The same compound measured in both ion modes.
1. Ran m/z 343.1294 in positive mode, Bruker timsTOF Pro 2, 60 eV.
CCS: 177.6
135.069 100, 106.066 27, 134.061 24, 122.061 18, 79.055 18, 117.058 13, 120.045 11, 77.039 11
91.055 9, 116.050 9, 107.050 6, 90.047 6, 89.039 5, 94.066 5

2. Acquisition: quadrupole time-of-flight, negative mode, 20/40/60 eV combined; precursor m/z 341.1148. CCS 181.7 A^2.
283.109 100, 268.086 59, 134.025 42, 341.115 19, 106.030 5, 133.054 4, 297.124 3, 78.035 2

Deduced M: 342.1221 from 343.1294 as [M+H]+, 342.1221 from 341.1148 as [M-H]-.
Anyone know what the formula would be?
C18H18N2O5
Write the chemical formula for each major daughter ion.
from the [M+H]+ precursor, 135.069 C8H9NO+; 134.061 C8H8NO+; 122.061 C7H8NO+; 106.066 C7H8N+; 79.055 C6H7+
Structure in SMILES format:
CN(C(=O)c1cc(C2CC2)[nH]c(=O)c1)c1ccc(OCC(=O)O)cc1
